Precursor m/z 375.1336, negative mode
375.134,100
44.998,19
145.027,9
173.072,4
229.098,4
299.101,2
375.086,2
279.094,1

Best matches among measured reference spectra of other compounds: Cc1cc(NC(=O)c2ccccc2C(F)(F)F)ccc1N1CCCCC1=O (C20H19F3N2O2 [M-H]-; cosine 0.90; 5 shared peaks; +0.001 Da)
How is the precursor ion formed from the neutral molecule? [M-H]-
Molecular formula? C20H19F3N2O2
Main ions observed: 229.098 C13H13N2O2-, 173.072 C10H9N2O-, 145.027 C7H4F3-
Which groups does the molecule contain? amide; benzene ring; trifluoromethyl
2D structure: CCC(=O)N1CCCc2ccc(NC(=O)c3ccccc3C(F)(F)F)cc21
Which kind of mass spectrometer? Orbitrap ID-X
CE: NCE 20%
